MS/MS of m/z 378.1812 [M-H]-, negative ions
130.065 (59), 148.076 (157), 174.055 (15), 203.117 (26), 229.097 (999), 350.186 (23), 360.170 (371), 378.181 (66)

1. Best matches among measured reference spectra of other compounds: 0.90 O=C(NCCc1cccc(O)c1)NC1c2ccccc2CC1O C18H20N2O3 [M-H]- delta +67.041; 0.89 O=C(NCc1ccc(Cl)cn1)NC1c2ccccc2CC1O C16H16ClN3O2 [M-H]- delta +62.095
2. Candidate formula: C22H25N3O3
3. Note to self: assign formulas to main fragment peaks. 360.170 C22H22N3O2-, 229.097 C13H13N2O2-, 148.076 C9H10NO-, 130.065 C9H8N-
4. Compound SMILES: O=C(NCc1cccc(NC(=O)C2CCC2)c1)NC1c2ccccc2CC1O
5. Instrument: Orbitrap ID-X
6. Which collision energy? NCE 20%
